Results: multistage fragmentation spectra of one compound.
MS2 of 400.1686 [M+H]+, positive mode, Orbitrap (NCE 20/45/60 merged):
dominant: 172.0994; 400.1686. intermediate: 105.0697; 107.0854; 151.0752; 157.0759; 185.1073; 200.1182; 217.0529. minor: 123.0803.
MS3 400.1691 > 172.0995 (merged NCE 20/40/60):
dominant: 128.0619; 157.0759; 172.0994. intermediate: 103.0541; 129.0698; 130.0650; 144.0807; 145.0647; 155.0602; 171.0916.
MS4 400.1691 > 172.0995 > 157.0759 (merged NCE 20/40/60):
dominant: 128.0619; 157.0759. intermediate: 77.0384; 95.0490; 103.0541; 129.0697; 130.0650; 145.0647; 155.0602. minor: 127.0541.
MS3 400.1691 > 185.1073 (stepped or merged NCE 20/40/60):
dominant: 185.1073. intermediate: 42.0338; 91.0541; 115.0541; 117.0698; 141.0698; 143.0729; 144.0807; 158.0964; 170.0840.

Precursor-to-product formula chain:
C21H26N3O3S+ -(C10H14NO3S)-> C11H12N2+ -(CH3)-> C10H9N2+
C21H26N3O3S+ -(C9H13NO3S)-> C12H13N2+
Q: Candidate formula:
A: C21H25N3O3S
Q: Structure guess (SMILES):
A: COc1cc(C)c(C)cc1S(=O)(=O)NCCc1ccc(-c2ccnn2C)cc1
